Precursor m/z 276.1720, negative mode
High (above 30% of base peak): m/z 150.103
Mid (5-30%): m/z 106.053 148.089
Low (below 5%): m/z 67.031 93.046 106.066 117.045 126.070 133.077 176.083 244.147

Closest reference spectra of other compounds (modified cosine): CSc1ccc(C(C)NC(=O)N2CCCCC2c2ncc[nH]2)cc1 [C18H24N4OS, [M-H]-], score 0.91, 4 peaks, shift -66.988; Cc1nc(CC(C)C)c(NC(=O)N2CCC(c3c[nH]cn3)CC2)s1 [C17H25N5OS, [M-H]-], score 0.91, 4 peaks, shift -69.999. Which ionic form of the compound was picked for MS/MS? [M-H]-. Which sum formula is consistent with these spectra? C15H23N3O2. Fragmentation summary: 150.103 C8H12N3-; 148.089 C8H10N3-; 133.077 C8H9N2-; 117.045 C7H5N2-; 106.053 C6H6N2-. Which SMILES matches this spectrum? c1cnc(C2CCCCN2C(=O)CC2(OC)CCC2)[nH]1. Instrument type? Bruker timsTOF Pro 2. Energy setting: 40 eV. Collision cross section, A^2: 176.0.
